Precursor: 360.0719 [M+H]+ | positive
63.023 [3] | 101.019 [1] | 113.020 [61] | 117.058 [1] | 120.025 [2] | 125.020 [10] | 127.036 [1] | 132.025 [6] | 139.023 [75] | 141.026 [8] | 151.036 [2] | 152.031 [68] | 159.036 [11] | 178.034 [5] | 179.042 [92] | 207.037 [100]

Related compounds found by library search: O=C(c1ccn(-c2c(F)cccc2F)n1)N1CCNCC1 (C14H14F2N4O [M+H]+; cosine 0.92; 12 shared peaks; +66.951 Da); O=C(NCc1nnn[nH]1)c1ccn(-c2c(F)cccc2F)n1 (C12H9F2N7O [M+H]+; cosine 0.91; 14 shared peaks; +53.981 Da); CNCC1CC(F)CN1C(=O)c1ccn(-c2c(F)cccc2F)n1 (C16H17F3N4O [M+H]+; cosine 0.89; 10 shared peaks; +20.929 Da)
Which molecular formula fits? C18H12ClF2N3O
Proposed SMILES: O=C(c1ccn(-c2c(F)cccc2F)n1)N1CCc2c(Cl)cccc21
MS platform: Bruker timsTOF Pro 2
Which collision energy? 60 eV
Collision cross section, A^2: 178.8
